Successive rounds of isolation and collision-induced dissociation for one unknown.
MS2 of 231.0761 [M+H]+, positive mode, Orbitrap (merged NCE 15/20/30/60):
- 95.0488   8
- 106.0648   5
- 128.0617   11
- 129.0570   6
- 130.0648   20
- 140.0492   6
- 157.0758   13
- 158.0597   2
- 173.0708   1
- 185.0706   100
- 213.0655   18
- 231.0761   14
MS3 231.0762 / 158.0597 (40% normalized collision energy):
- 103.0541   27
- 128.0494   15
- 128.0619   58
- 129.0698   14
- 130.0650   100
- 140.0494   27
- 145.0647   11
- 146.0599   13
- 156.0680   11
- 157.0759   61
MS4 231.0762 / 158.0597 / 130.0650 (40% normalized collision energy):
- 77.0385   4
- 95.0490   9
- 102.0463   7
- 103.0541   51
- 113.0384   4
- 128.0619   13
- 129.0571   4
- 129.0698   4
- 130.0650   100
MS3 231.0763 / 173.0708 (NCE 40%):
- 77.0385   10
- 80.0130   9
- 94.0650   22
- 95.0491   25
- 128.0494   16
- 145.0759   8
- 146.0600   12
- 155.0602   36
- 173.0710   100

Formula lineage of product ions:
C12H11N2O3+, minus C2H2O2 gives C10H9N2O+
Q: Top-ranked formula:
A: C12H10N2O3
Q: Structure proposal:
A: n1c(-c2ccccc2)ccc(=O)n1CC(=O)O
